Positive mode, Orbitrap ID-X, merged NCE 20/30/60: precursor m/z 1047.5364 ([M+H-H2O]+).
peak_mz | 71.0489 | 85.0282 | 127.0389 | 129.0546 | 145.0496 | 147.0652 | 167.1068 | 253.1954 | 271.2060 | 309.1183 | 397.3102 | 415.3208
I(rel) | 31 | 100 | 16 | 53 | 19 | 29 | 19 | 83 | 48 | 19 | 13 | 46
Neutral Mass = 1064.5403
Formula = C51H84O23
Fragments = 129.0546 C6H9O3+, 85.0282 C4H5O2+, 71.0489 C4H7O+
Groups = alcohol, glycoside, steroid-type tetracycle
Name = Protodeltonin
Smiles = CC(CCC1(O)OC2CC3C4CC=C5CC(OC6OC(CO)C(OC7OC(CO)C(O)C(O)C7O)C(O)C6OC6OC(C)C(O)C(O)C6O)CCC5(C)C4CCC3(C)C2C1C)COC1OC(CO)C(O)C(O)C1O
Reported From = Balanites aegyptiaca, Trigonella foenum-graecum, Dioscorea sinoparviflora, Dioscorea saxatilis and others
